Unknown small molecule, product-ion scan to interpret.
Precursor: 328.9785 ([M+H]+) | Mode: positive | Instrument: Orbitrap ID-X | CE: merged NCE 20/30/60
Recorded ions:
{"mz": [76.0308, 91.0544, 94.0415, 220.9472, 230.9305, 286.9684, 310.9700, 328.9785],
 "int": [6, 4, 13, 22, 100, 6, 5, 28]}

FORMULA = C11H9IN2O2
GROUPS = amide, benzene ring
SMILES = Cc1cc(NC(=O)c2cccc(I)c2)no1
